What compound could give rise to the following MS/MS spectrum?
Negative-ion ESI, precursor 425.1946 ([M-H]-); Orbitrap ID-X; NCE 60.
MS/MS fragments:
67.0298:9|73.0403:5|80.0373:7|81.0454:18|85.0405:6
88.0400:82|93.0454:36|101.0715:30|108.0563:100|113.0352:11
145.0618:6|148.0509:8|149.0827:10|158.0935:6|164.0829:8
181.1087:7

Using [M-H]-, the arithmetic 425.1946 + 1.0073 gives 426.2019 Da for M.
Mass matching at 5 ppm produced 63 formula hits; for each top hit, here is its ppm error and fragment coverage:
C12H28FN10O4P +0.5 ppm, 100%
C21H26N6O4 +0.8 ppm, 100%
C14H32ClN8O3P -1.1 ppm, 100%
C18H27FN6O5 -1.9 ppm, 100%
Fragment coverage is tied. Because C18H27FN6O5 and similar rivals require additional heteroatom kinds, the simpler C21H26N6O4 is chosen (+0.8 ppm; RDBE 12).
What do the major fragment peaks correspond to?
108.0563 C5H6N3-, loss of C16H19N3O4
101.0715 C4H9N2O-, loss of C17H16N4O3
93.0454 C5H5N2-, loss of C16H20N4O4
88.0400 C3H6NO2-, loss of C18H19N5O2
81.0454 C4H5N2-, loss of C17H20N4O4
Structural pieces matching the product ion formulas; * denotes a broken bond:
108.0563 *C(N)Cc1cnc[nH]1
93.0454 *C(*)Cc1cnc[nH]1
88.0400 *NC(C)C(=O)O
81.0454 *Cc1cnc[nH]1
The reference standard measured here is His-[D-2-ME-Trp]-Ala, C21H26N6O4, Cc1[nH]c2ccccc2c1CC(NC(=O)C(N)Cc1cnc[nH]1)C(=O)NC(C)C(=O)O.
